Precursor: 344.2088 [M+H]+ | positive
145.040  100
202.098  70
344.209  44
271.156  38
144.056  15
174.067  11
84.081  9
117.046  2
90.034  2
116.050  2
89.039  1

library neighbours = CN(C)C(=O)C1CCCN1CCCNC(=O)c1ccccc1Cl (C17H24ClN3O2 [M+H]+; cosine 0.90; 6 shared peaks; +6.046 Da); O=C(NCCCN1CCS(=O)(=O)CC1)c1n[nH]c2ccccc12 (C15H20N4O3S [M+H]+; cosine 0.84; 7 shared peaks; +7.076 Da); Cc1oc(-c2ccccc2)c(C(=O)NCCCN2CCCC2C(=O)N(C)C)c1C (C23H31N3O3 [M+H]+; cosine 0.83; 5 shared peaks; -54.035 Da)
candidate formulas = C18H25N5O2 (+2.0 ppm), C15H29ClF3N3 (+3.8 ppm), C13H25F4N5O (+5.8 ppm), C12H30ClN5O4 (+8.4 ppm); 29 CHNOPSFCl formulas within 10 ppm
formula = C18H25N5O2
precursor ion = C18H26N5O2+
smiles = CN(C)C(=O)C1CCCN1CCCNC(=O)c1n[nH]c2ccccc12
instrument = Bruker timsTOF Pro 2
collision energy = 20/40/60 eV combined
ccs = 184.8
